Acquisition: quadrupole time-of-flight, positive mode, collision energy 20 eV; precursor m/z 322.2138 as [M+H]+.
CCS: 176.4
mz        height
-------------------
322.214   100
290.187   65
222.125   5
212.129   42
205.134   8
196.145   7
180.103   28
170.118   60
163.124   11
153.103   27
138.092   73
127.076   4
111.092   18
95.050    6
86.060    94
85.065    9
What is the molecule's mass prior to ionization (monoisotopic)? 321.2052. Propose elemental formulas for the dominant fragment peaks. 290.187 C16H24N3O2+; 138.092 C8H12NO+; 86.060 C4H8NO+. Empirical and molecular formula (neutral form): C17H27N3O3. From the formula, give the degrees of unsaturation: 6. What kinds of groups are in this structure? amide, methoxy, morpholine, pyrazole. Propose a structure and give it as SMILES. Cn1nc(C)c(C2COCCN2C(=O)CC2(OC)CCC2)c1C. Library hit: 2-(1-methoxycyclobutyl)-1-[3-(1,3,5-trimethyl-1H-pyrazol-4-yl)morpholin-4-yl]ethan-1-one.
